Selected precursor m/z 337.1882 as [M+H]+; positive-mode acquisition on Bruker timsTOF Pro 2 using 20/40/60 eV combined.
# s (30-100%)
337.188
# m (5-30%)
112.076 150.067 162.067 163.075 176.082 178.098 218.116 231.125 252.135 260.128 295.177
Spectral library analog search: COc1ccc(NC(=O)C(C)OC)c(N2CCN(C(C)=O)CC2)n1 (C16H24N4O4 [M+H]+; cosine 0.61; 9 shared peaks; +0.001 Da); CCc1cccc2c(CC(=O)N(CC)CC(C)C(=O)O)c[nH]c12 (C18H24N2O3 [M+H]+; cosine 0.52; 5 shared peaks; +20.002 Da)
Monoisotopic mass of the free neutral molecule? 336.1798
Candidate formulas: C17H20N8 (-0.5 ppm), C16H24N4O4 (+3.5 ppm), C15H28O8 (+7.5 ppm), C21H24N2O2 (-8.5 ppm), C15H27F2N2O2P (+9.2 ppm); 29 CHNOPSFCl formulas within 10 ppm
Which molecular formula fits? C16H24N4O4
Annotated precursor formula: C16H25N4O4+
What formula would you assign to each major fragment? 295.177 C14H23N4O3+, 252.135 C12H18N3O3+, 231.125 C12H15N4O+, 178.098 C9H12N3O+, 176.082 C9H10N3O+, 162.067 C8H8N3O+, 150.067 C7H8N3O+, 112.076 C6H10NO+
Detected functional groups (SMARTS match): amide, methoxy, pyridine, piperazine
Structure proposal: CCOCC(=O)Nc1ccc(OC)nc1N1CCN(C(C)=O)CC1
